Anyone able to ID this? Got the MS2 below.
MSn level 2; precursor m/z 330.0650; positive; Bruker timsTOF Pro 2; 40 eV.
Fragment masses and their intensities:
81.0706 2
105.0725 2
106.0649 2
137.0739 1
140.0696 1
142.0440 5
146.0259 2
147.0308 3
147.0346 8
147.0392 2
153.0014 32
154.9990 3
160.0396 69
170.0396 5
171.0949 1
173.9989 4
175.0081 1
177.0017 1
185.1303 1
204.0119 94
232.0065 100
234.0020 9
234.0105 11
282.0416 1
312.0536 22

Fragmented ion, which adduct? [M+H]+
Give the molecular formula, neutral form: C14H11N5O3S
Give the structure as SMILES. Cn1cnc(NC(=O)c2csc(-c3ccc4c(c3)OCO4)n2)n1
